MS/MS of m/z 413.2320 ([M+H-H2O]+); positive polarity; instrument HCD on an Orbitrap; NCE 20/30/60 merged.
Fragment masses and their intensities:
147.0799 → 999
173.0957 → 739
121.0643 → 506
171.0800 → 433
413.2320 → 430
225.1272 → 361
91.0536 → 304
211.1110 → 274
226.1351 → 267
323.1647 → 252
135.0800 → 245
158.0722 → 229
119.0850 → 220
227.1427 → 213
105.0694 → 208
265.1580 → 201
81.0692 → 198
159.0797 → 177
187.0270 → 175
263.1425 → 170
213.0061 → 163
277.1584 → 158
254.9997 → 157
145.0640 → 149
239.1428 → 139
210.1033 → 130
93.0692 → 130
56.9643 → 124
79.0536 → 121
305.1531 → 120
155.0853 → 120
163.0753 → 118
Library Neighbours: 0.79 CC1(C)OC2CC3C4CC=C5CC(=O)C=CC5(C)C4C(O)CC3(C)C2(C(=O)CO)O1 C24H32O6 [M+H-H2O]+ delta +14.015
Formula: C25H34O6
Fragments: 225.1272 C16H17O+; 173.0957 C12H13O+; 171.0800 C12H11O+; 147.0799 C10H11O+; 121.0643 C8H9O+
Groups: ketone; alcohol; steroid-type tetracycle
Smiles: CCCC1OC2CC3C4CCC5=CC(=O)C=CC5(C)C4C(O)CC3(C)C2(C(=O)CO)O1
Name: budesonide
